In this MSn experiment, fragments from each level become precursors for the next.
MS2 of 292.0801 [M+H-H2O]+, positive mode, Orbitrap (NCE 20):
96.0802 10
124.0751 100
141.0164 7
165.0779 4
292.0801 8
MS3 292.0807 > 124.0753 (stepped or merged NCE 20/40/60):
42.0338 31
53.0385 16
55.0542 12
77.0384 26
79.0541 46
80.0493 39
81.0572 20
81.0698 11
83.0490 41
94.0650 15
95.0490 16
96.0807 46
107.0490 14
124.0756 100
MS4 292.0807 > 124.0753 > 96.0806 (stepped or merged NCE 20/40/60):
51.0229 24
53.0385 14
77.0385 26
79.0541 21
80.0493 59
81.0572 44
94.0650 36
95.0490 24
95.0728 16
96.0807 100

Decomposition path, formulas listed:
C15H15FNO2S+ -(C8H5FOS)-> C7H10NO+ -(CO)-> C6H10N+
FORMULA	C15H16FNO3S
SMILES	CC(O)(CNC(=O)CSc1ccc(F)cc1)c1ccco1
